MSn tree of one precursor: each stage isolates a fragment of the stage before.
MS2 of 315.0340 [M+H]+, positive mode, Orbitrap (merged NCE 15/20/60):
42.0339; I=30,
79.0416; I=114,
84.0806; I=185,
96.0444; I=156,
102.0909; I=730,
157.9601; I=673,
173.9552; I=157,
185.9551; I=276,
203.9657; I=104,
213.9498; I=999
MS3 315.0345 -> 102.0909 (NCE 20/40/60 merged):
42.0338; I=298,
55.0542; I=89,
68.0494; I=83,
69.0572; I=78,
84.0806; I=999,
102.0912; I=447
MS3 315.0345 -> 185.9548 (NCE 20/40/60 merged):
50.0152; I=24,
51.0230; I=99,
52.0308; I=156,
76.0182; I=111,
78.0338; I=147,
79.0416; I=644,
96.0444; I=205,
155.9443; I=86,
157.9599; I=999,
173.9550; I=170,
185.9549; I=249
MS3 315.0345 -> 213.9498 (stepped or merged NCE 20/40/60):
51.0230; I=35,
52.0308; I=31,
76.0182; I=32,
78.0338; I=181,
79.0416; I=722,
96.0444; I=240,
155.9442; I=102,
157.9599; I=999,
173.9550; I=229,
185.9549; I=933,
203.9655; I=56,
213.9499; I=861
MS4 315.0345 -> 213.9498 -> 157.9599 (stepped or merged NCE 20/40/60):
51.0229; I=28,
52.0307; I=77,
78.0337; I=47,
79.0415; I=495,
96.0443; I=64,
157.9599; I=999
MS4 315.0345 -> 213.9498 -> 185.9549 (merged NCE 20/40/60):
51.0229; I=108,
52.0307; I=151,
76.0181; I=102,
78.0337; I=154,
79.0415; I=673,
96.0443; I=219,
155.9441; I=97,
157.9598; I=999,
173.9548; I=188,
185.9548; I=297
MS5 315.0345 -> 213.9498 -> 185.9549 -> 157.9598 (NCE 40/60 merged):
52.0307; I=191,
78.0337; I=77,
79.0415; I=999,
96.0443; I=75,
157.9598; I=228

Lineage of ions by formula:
C12H16BrN2O3+ -(C7H4BrNO2)-> C5H12NO+
C12H16BrN2O3+ -(C6H11NO2)-> C6H5BrNO+
C12H16BrN2O3+ -(C5H11NO)-> C7H5BrNO2+ -(C2O2)-> C5H5BrN+
C12H16BrN2O3+ -(C5H11NO)-> C7H5BrNO2+ -(CO)-> C6H5BrNO+ -(CO)-> C5H5BrN+
{"formula": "C12H15BrN2O3", "smiles": "CCC1(O)CN(C(=O)Cn2cc(Br)ccc2=O)C1"}
